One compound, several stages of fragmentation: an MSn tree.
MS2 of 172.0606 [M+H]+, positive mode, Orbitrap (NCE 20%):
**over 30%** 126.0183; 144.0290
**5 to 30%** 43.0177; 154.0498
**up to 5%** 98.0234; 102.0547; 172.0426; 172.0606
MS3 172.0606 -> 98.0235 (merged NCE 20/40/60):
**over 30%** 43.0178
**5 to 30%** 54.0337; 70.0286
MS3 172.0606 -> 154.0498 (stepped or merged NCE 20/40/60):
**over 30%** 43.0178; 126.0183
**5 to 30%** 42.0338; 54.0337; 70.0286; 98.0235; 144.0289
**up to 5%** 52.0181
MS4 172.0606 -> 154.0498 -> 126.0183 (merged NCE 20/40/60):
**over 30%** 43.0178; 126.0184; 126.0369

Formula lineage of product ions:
C7H10NO4+ -(C3H6O2)-> C4H4NO2+
C7H10NO4+ -(H2O)-> C7H8NO3+ -(C2H4)-> C5H4NO3+
Molecular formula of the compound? C7H9NO4. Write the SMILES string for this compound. CCOc1oc(C)nc1C(=O)O.
